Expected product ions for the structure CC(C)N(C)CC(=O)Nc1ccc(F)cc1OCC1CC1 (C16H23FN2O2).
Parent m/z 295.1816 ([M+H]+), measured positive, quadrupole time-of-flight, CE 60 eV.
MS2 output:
70.065 4 C4H8N+
82.064 2 C5H8N+
83.029 4 C5H4F+
86.097 100 C5H12N+
95.029 3 C6H4F+
98.096 4 C6H12N+
110.040 3 C6H5FN+
111.023 4
112.055 4 C6H7FN+
113.040 5 C6H6FO+
128.051 4 C6H7FNO+
138.037 6 C7H5FNO+
140.051 12 C7H7FNO+
150.036 4 C8H5FNO+
Collision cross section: 170.3
